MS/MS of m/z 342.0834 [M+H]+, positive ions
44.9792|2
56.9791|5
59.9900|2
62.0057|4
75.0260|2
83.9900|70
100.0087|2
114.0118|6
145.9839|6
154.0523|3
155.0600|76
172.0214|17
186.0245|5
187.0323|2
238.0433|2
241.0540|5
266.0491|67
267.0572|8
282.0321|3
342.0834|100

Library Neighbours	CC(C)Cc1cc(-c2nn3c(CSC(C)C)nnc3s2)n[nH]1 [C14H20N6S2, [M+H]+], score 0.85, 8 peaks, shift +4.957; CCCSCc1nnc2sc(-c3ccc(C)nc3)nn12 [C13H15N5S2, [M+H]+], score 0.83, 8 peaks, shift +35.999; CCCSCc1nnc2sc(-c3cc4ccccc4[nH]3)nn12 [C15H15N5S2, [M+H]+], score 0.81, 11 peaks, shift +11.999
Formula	C16H15N5S2
Groups	thioether; benzene ring; pyridine
Smiles	CC(C)SCc1nnc2sc(-c3cccc4cccnc34)nn12
Instrument	Orbitrap ID-X
Collision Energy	stepped or merged NCE 20/45/60
